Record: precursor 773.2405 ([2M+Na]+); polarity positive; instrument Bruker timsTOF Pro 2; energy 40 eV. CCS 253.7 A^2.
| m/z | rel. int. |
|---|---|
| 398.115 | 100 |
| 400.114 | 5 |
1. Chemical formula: C18H21N3O4S
